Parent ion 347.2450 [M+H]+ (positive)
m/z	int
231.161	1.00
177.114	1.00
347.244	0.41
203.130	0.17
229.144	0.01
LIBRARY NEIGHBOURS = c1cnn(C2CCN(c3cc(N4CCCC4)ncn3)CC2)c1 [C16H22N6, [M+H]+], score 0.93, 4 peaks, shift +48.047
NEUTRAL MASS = 346.2369
CANDIDATE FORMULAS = C19H30N4O2 (+2.4 ppm), C9H28F2N10O2 (+3.6 ppm), C14H30F4N4O (+6.2 ppm); 16 CHNOPSFCl formulas within 10 ppm
FORMULA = C19H30N4O2
SMILES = c1nc(N2CCCC2)cc(N2CCC(OCC3CCCCO3)CC2)n1
INSTRUMENT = Bruker timsTOF Pro 2
COLLISION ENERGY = 40 eV
CCS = 194.7
